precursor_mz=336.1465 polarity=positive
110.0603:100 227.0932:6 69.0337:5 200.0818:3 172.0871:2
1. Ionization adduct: [M+H]+
2. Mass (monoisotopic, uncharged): 335.1382
3. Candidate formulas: C16H22N3O3P (-2.0 ppm), C18H17N5O2 (+3.0 ppm), C10H21F4N5OS (-3.2 ppm), C8H23F2N7OS2 (+5.6 ppm), C15H21N5O2S (-7.1 ppm); 47 CHNOPSFCl formulas within 10 ppm
4. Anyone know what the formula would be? C18H17N5O2
5. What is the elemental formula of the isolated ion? C18H18N5O2+
6. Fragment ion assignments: 227.0932 C12H11N4O+; 110.0603 C6H8NO+
7. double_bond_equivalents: 13
8. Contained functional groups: benzene ring; pyrazole; pyrimidine
9. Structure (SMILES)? Cc1ccccc1-n1ncc2c(=O)n(Cc3nc(C)c(C)o3)cnc21
10. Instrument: Bruker timsTOF Pro 2
11. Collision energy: 40 eV
12. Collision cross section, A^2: 185.0
